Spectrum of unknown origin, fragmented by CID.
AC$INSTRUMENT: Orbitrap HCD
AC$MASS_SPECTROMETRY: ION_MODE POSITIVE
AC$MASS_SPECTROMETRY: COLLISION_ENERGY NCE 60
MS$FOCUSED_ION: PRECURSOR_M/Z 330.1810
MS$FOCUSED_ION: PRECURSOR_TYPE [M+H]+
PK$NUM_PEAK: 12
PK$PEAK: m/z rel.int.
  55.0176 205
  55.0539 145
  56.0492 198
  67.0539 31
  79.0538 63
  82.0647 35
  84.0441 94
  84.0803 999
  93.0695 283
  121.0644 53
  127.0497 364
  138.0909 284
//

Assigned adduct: [M+H]+. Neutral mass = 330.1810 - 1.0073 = 329.1737 Da.
At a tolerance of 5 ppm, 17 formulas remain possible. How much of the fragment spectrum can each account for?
C18H23N3O3 -0.7 ppm, 100%
C13H24ClN7O +1.9 ppm, 100%
C12H24N7O2P +2.5 ppm, 100%
C11H20FN9O2 +4.0 ppm, 100%
C15H24FN3O4 -4.1 ppm, 100%
Candidate C18H23N3O3 preferred (-0.7 ppm, RDBE 9); candidates such as C13H24ClN7O achieve the same coverage only with more heteroatom kinds.
So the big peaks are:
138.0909 C8H12NO+, loss of C10H12N2O2
127.0497 C5H7N2O2+, loss of C13H17NO
93.0695 C7H9+, loss of C11H15N3O3
84.0803 C5H10N+, loss of C13H14N2O3; tetrahydropyridinium (piperidine type)
84.0441 C4H6NO+, loss of C14H18N2O2
79.0538 C6H7+, loss of C12H17N3O3
56.0492 C3H6N+, loss of C15H18N2O3
55.0539 C4H7+, loss of C14H17N3O3
55.0176 C3H3O+, loss of C15H21N3O2
Pieces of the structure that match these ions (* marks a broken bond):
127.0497 *Oc1ncc(OC)cn1
93.0695 *C1CC2C=CC1C2
84.0803 *C1CCN(*)CC1
79.0538 *CC1C=CC(*)C1
Final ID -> COc1cnc(OC2CCN(C(=O)C3CC4C=CC3C4)CC2)nc1 | C18H23N3O3
